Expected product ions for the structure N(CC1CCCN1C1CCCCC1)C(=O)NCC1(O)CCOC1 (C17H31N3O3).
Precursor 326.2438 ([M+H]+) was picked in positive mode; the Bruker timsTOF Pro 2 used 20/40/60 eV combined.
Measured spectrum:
[
326.245 / 999
84.081 / 272
127.087 / 204
166.160 / 188
209.165 / 152
183.186 / 96
101.108 / 43
83.086 / 31
83.049 / 27
112.113 / 26
]
CCS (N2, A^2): 181.8
